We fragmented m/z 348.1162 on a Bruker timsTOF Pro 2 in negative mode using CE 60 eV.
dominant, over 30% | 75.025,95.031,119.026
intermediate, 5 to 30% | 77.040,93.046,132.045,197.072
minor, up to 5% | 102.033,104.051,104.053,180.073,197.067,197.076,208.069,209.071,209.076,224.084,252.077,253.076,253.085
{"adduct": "[M-H]-", "neutral_mass": "349.1227", "formula": "C20H16FN3O2", "smiles": "O=C(Nc1ccncc1)c1cccc(CNC(=O)c2ccccc2F)c1", "name": "2-fluoro-N-({3-[(pyridin-4-yl)carbamoyl]phenyl}methyl)benzamide"}
